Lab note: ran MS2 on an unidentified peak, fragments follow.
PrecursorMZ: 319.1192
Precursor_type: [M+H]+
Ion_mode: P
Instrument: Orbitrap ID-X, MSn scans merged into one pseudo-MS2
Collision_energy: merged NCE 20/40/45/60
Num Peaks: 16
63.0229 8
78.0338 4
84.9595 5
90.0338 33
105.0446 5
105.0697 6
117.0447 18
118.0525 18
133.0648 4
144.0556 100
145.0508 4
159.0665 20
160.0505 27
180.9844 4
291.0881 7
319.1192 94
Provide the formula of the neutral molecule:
C18H14N4O2
Functional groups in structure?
benzene ring; imidazole
In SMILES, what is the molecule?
c1ccc2c(c1)OCCC2c1nc(-c2ccc3nc[nH]c3c2)no1
